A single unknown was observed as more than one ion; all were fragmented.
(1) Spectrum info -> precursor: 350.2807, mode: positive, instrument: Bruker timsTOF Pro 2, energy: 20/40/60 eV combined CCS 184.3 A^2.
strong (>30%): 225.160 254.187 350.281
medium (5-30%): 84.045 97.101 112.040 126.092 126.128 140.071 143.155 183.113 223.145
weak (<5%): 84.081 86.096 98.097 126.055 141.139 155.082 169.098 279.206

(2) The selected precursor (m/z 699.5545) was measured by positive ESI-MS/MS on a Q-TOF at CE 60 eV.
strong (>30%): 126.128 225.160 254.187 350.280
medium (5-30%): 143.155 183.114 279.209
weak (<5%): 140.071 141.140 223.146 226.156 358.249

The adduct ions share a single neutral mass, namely 349.2734 from 350.2807 as [M+H]+; 349.2736 from 699.5545 as [2M+H]+.
formula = C20H35N3O2
fragments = from the [2M+H]+ precursor, 350.280 C20H36N3O2+, 254.187 C13H24N3O2+, 225.160 C12H21N2O2+, 183.114 C9H15N2O2+, 126.128 C8H16N+
smiles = CCC1CN(C)CCCN1C(=O)C1CC(=O)N(C2CCCCCC2)C1
